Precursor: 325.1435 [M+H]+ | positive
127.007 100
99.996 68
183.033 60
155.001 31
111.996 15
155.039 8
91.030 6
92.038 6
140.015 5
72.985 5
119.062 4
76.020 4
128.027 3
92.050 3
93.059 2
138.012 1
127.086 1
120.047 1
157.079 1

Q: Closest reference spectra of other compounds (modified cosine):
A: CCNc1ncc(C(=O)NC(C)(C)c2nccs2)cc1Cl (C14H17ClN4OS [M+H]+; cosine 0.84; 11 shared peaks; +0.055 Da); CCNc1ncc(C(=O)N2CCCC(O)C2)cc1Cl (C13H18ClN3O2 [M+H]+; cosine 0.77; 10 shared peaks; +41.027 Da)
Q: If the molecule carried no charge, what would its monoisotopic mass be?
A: 324.1353
Q: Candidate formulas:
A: C11H22FN4O4P (-0.1 ppm), C13H20N6O2S (-1.9 ppm), C11H14F2N10 (-2.7 ppm), C15H21ClN4O2 (+2.8 ppm), C12H25ClN4O2S (-7.6 ppm); 50 CHNOPSFCl formulas within 10 ppm
Q: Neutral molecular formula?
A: C15H21ClN4O2
Q: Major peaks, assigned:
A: 183.033 C8H8ClN2O+, 155.039 C7H8ClN2+, 155.001 C6H4ClN2O+, 127.007 C5H4ClN2+, 111.996 C5H3ClN+, 76.020 C5H2N+
Q: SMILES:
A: CCNc1ncc(C(=O)N2CCCC(NC(C)=O)C2)cc1Cl
Q: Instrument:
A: Bruker timsTOF Pro 2
Q: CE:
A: 60 eV
Q: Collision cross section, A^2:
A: 176.9
